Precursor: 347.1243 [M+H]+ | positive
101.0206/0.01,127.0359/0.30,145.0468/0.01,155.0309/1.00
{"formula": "C15H20F2N2O3S", "fragments": "155.0309 C8H5F2O+, 127.0359 C7H5F2+", "smiles": "CC(C)NS(=O)(=O)C1CCN(C(=O)c2ccc(C(F)F)cc2)C1", "name": "1-[4-(difluoromethyl)benzoyl]-N-(propan-2-yl)pyrrolidine-3-sulfonamide", "instrument": "Bruker timsTOF Pro 2", "collision_energy": "40 eV", "ccs": "179.4"}
